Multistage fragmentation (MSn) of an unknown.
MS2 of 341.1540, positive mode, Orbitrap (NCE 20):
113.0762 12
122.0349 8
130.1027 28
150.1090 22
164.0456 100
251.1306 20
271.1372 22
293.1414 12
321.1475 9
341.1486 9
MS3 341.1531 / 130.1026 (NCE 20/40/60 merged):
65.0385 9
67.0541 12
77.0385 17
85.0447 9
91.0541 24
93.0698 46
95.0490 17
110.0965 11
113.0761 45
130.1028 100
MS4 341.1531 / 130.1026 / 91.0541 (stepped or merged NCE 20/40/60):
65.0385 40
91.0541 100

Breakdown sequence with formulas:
C14H19F2N6O2+, minus C7H6FN5O2 gives C7H13FN+, minus FH6N gives C7H7+
Ion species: [M+H]+
Provide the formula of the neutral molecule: C14H18F2N6O2
What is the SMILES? Cc1nc(Cn2cc(C(=O)NCC3CCC(F)(F)CC3)nn2)no1
Molecule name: N-[(4,4-difluorocyclohexyl)methyl]-1-[(5-methyl-1,2,4-oxadiazol-3-yl)methyl]-1H-1,2,3-triazole-4-carboxamide
